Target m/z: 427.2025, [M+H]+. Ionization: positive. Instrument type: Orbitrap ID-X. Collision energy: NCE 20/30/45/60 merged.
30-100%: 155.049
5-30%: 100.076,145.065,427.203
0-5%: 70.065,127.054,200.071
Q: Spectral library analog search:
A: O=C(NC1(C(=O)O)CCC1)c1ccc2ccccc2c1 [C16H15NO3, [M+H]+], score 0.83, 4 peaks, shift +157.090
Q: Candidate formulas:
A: C21H40Cl2S2 (+0.9 ppm), C27H26N2O3 (+2.1 ppm), C24H30ClF3O (+3.5 ppm), C19H31ClN6OS (-3.8 ppm); 71 CHNOPSFCl formulas within 5 ppm
Q: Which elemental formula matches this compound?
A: C27H26N2O3
Q: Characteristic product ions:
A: 100.076 = methylene-morpholinium
Q: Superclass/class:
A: Naphthoylindoles
Q: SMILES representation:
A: Cc1c(C(=O)c2cccc3ccccc23)c2cccc3c2n1C(CN1CCOCC1)CO3
